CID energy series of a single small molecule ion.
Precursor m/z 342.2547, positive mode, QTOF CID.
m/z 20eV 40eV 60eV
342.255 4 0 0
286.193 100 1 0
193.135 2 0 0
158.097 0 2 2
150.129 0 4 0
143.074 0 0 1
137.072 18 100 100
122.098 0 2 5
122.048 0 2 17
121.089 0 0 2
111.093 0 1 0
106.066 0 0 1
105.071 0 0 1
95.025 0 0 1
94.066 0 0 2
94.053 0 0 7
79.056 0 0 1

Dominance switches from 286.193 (C17H24N3O+) to 137.072 (C7H9N2O+) across the collision energy range.
- How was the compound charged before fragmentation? [M+H]+
- Which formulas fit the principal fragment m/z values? 286.193 C17H24N3O+, 137.072 C7H9N2O+
- Formula: C21H31N3O
- Candidate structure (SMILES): CCc1cccc(CC)c1NC(=O)c1cc(C(C)C)n(C(C)(C)C)n1
